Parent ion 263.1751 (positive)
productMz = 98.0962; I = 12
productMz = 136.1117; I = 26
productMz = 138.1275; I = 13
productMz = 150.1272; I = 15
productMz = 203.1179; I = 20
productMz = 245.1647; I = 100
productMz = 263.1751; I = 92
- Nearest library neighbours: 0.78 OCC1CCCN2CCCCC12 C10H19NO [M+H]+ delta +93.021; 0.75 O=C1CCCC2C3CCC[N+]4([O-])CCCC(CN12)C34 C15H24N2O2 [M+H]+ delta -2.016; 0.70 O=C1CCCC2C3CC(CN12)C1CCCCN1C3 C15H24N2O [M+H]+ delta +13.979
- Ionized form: [M+H]+
- Which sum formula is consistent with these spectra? C15H22N2O2
- What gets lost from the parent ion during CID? H2O (water) to 245.1647
- Compound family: Alkaloids and derivatives > Lupin alkaloids > Matrine alkaloids
- Assign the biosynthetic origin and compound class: Alkaloids > Lysine alkaloids
- Predicted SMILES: O=C1C=CCC2C3CCC[N+]4([O-])CCCC(CN12)C34
- Name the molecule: Oxysophocarpine
- What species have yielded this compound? Sophora flavescens, Sophora tonkinensis, Sophora davidii, Sophora alopecuroides and 3 more
- Instrument: Orbitrap ID-X
- Energy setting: NCE 45%
